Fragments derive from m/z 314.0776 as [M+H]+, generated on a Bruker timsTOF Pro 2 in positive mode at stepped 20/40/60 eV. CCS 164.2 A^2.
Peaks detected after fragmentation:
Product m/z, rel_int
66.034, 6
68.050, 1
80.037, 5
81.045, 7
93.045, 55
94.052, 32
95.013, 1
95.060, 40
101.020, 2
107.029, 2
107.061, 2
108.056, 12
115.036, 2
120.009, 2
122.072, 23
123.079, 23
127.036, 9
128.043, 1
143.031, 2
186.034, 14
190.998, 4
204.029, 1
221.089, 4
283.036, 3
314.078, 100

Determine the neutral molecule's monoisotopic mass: 313.0697
What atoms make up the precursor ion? C13H14F2N3O2S+
Identify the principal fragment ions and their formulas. 95.060 C5H7N2+, 94.052 C5H6N2+, 93.045 C5H5N2+
Give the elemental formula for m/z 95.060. C5H7N2+
The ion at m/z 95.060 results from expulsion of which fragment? C8H7F2NO2S
Which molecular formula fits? C13H13F2N3O2S
Unsaturation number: 8
Which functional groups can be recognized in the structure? sulfonamide, benzene ring, aryl fluoride
SMILES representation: Cc1cc(F)c(S(=O)(=O)N(C)Cc2cnccn2)cc1F
